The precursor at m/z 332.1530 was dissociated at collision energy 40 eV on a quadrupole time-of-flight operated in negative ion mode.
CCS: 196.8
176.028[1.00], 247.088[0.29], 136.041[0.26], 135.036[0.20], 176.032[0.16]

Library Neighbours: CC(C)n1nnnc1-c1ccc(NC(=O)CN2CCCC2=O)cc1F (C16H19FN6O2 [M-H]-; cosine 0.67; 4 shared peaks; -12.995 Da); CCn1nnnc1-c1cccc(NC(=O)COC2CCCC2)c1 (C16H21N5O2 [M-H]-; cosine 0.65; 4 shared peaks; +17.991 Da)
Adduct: [M-H]-
Formula: C16H20FN5O2
Precursor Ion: C16H19FN5O2-
Smiles: CC1CCC(C(=O)Nc2ccc(-c3nnnn3C(C)C)c(F)c2)O1
